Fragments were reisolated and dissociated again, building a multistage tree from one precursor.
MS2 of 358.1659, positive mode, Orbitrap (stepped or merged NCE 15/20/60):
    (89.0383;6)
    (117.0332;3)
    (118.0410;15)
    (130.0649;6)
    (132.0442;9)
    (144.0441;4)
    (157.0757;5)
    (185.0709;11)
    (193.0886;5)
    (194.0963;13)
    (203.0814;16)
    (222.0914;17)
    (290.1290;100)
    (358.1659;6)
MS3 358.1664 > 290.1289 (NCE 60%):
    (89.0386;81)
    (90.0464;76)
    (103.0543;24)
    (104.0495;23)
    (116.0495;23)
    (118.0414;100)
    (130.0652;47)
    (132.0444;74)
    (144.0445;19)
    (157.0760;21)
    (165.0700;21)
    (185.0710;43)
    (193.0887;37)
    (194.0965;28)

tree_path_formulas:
C21H20N5O+ -(C3H4N2)-> C18H16N3O+
{"adduct": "[M+H]+", "formula": "C21H19N5O", "smiles": "O=C(Nc1ccc(Cn2ccnc2)cc1)c1cccc(Cn2ccnc2)c1"}
